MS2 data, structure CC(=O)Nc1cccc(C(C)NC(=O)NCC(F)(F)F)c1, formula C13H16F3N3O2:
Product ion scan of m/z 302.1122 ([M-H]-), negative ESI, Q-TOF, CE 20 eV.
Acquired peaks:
<pre>
(103.9958,2)
(124.0021,3)
(160.0772,15)
(161.0718,7)
(177.1037,25)
(203.0831,100)
(240.0952,3)
(260.1022,13)
(282.1065,14)
(302.1127,19)
</pre>
Ion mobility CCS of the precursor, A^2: 163.9
